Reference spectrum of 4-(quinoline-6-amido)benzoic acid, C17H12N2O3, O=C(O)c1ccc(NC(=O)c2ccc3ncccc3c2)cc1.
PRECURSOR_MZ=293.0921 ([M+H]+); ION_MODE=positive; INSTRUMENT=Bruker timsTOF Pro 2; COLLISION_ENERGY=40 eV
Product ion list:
128.050: 19.2 "C9H6N+"; 129.058: 100.0 "C9H7N+"; 155.060: 2.0 "C10H7N2+"; 156.045: 54.4 "C10H6NO+"; 249.102: 3.4 "C16H13N2O+"; 293.092: 14.8 "C17H13N2O3+"
Ion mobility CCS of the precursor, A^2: 177.3
